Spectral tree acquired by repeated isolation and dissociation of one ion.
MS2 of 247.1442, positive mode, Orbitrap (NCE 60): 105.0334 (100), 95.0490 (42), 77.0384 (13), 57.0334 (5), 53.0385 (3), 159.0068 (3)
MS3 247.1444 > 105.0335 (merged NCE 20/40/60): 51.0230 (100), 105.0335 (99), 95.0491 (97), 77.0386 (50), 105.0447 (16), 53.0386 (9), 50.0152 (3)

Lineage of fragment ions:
C14H19N2O2+ -(C7H14N2O)-> C7H5O+
ADDUCT	[M+H]+
FORMULA	C14H18N2O2
SMILES	CCC(=O)N1CCN(C(=O)c2ccccc2)CC1
NAME	Sunifiram
